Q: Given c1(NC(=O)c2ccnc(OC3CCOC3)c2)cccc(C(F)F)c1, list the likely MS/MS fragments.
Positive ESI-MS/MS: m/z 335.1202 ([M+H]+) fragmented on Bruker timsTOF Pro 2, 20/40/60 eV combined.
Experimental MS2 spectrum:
mz,intensity,formula
95.0364,3,C5H5NO+
122.0242,3,C6H4NO2+
160.0564,7,
169.0766,4,
179.0612,3,
190.0672,4,
197.0718,8,
200.0597,5,
216.0470,43,
217.0611,8,
225.0668,7,
228.0700,4,
244.0648,3,C13H9FN2O2+
245.0727,100,
265.0787,77,C13H11F2N2O2+
335.1210,47,C17H17F2N2O3+
